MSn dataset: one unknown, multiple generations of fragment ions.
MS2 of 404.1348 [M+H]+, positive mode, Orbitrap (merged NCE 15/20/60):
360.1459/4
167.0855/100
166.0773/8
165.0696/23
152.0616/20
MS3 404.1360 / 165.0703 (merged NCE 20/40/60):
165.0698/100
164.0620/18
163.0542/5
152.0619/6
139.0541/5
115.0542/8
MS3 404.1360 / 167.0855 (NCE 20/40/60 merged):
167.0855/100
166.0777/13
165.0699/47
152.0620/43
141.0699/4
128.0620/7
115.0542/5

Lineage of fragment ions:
C21H18N5O4+, minus C8H9N5O4 gives C13H9+
C21H18N5O4+, minus C8H7N5O4 gives C13H11+
{"formula": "C21H17N5O4", "smiles": "O=C(O)Cn1cnc2c(NC(=O)OC(c3ccccc3)c3ccccc3)ncnc21"}
